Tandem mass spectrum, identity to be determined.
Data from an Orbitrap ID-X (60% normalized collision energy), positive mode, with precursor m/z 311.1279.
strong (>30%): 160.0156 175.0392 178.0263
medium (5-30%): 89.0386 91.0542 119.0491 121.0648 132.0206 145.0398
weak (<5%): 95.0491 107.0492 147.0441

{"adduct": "[M+H]+", "formula": "C19H18O4", "smiles": "COc1c(C(=O)CC(OC)c2ccccc2)ccc2occc12", "name": "Ovalitenin B", "main_genus": "Pongamia"}
